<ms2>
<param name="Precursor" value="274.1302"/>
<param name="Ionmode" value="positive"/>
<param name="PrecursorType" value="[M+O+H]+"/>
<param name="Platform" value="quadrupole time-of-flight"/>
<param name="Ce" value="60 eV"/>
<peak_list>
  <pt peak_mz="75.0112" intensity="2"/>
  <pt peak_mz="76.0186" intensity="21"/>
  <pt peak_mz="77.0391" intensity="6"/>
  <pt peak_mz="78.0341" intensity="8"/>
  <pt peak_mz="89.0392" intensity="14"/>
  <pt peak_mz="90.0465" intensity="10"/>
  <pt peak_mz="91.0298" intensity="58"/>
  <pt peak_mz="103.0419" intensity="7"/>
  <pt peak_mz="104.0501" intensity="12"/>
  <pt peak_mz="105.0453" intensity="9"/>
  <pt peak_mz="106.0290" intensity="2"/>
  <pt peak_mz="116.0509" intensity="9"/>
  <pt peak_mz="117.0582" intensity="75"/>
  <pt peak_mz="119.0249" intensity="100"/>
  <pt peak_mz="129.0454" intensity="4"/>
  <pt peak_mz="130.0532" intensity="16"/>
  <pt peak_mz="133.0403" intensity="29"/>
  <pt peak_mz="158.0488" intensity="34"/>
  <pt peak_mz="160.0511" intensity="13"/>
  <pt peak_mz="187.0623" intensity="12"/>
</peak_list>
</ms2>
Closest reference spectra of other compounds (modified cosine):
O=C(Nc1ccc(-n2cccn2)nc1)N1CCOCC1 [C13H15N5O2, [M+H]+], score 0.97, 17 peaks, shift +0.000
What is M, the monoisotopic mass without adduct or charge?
257.1277
Formula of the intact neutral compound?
C13H15N5O
Proposed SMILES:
Cc1cncnc1-c1noc(C23CCC2CNC3)n1
